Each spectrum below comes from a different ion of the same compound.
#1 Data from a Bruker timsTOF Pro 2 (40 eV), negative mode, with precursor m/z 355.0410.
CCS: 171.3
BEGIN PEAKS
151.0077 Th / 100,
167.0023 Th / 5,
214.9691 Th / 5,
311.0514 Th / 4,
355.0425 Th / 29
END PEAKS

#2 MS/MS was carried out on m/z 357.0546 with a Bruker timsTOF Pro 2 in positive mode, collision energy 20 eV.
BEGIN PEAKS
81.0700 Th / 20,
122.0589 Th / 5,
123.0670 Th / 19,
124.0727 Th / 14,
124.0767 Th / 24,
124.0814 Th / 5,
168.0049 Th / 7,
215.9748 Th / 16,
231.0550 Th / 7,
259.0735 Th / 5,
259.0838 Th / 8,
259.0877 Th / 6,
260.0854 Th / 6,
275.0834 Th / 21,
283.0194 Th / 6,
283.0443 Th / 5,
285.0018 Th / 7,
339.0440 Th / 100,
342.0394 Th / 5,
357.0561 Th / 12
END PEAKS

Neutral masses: 356.0483 from 355.0410 as [M-H]-, 356.0473 from 357.0546 as [M+H]+.
Identify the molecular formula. C14H13FN2O6S
What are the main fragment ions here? from the [M+H]+ precursor, 285.0018 C10H6FN2O5S+, 283.0194 C11H8FN2O4S+, 81.0700 C6H9+
Proposed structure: C(=O)(O)C1CC2CCC1N2S(=O)(=O)c1cc2oc(=O)[nH]c2cc1F
